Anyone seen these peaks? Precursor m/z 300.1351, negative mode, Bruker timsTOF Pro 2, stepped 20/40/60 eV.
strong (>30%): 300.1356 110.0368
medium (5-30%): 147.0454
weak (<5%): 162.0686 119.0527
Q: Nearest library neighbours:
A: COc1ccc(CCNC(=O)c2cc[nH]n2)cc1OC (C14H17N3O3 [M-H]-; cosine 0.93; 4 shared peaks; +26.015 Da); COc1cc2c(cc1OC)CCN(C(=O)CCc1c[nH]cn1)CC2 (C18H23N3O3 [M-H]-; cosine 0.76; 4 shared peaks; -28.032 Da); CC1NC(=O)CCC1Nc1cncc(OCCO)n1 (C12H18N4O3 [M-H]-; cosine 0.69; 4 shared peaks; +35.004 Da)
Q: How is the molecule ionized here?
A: [M-H]-
Q: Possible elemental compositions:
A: C16H19N3O3 (-0.9 ppm), C9H24FN5OS2 (+5.8 ppm), C13H26ClF2NS (-6.2 ppm), C14H16FN7 (-9.1 ppm); 30 CHNOPSFCl formulas within 10 ppm
Q: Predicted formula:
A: C16H19N3O3
Q: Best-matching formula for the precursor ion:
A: C16H18N3O3-
Q: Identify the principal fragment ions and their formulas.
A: 162.0686 C8H8N3O-; 147.0454 C9H7O2-; 110.0368 C4H4N3O-
Q: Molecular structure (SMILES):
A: COc1cc2c(cc1OC)CCN(C(=O)c1cc[nH]n1)CC2
